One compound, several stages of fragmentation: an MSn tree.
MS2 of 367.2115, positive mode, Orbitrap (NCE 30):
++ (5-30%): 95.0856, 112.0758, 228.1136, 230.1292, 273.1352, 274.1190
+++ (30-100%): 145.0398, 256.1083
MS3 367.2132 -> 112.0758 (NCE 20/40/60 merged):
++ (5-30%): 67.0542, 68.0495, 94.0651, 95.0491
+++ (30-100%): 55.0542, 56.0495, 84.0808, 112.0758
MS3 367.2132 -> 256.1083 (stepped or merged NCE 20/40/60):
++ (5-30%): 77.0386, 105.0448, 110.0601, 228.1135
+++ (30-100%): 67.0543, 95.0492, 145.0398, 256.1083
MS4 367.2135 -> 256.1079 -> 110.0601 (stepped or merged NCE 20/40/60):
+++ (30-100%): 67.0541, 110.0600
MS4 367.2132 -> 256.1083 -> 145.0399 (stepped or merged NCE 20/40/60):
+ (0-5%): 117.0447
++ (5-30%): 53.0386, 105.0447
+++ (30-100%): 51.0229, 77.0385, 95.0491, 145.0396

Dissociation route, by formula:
C21H27N4O2+ -(C15H17N3O)-> C6H10NO+
C21H27N4O2+ -(C7H13N)-> C14H14N3O2+ -(C8H6N2O)-> C6H8NO+
C21H27N4O2+ -(C7H13N)-> C14H14N3O2+ -(C6H9NO)-> C8H5N2O+
Ion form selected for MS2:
[M+H]+
Elemental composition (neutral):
C21H26N4O2
Suggested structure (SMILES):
O=C(NCCC1=CCCC1)N1CCC(c2nc(-c3ccccc3)no2)CC1
